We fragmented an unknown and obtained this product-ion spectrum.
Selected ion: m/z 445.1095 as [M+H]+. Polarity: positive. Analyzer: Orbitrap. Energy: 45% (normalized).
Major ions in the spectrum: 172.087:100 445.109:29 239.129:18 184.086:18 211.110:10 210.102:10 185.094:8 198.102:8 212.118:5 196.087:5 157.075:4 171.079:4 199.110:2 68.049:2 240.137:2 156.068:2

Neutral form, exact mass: 444.1023
State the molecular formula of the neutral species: C21H21ClN4O3S
Ring/double-bond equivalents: 13
Structural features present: methoxy, aniline nitrogen, sulfonamide, benzene ring, piperazine, aryl chloride
SMILES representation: S(=O)(=O)(c1cc(Cl)ccc1OC)N1CCN(c2ccc(-c3ccccc3)nn2)CC1
